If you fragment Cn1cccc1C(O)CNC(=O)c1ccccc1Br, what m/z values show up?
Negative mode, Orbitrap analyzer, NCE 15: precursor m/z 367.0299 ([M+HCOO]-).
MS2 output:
big peaks (above 30% of base peak): m/z 44.9976 / 321.0243
mid-size peaks (5-30%): m/z 78.9183 / 165.0666
